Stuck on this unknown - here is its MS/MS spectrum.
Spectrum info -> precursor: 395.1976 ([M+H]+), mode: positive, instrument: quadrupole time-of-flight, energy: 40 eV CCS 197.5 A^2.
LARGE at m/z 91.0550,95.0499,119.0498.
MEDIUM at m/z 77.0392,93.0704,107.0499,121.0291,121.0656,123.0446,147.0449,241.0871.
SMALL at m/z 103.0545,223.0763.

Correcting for [M+H]+, the parent compound comes out at 395.1976 - 1.0073 = 394.1903 Da.
Tolerance 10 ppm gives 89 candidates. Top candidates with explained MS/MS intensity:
C16H26N8O2S +1.0 ppm, 99%
C21H31O5P -1.5 ppm, 96%
C22H31ClO4 -1.9 ppm, 96%
C23H26N2O4 +2.7 ppm, 100%
Result: C23H26N2O4 (+2.7 ppm, RDBE 12). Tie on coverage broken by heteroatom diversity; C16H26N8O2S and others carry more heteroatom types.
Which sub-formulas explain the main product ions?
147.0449 C9H7O2+, loss of C14H20N2O2
121.0656 C8H9O+, loss of C15H18N2O3
121.0291 C7H5O2+, loss of C16H22N2O2
119.0498 C8H7O+, loss of C15H20N2O3
95.0499 C6H7O+, loss of C17H20N2O3
91.0550 C7H7+, loss of C16H20N2O4
77.0392 C6H5+, loss of C17H22N2O4; phenyl
Possible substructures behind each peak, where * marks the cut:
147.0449 *CCOc1ccccc1C(*)=O
121.0656 *CCOc1ccccc1
121.0291 *Oc1ccccc1C(*)=O
119.0498 *CCOc1ccccc1
Final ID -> O=C(c1ccccc1OCCOc1ccccc1)N1CCN(C(=O)C2CC2)CC1 | C23H26N2O4
